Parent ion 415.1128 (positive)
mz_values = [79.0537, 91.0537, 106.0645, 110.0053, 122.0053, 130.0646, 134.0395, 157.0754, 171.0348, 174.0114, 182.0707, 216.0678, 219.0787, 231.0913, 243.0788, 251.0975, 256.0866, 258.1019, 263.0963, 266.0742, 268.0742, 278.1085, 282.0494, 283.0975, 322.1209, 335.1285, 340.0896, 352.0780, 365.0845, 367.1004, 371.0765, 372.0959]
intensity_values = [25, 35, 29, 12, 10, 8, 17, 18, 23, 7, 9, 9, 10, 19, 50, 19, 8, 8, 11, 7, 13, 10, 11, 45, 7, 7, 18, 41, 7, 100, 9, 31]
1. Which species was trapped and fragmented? [M+H]+
2. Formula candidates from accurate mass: C19H13F3N6O2 (+0.8 ppm), C15H23N6O2PS2 (-1.5 ppm), C22H15FN6S (-1.9 ppm), C19H21F2O6P (+2.8 ppm), C16H19F5N2O3S (+4.5 ppm); 114 CHNOPSFCl formulas within 5 ppm
3. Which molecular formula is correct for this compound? C22H15FN6S
4. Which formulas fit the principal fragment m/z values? 243.0788 C11H8FN6+; 171.0348 C10H4FN2+; 91.0537 C7H7+; 79.0537 C6H7+
5. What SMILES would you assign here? Cc1ccc(-n2nnnc2-c2cnc(-c3cccs3)nc2-c2ccccc2F)cc1
6. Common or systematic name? 4-(2-fluorophenyl)-5-[1-(4-methylphenyl)-1H-tetraazol-5-yl]-2-(2-thienyl)pyrimidine
7. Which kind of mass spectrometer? Orbitrap ID-X
8. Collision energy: 60% (normalized)
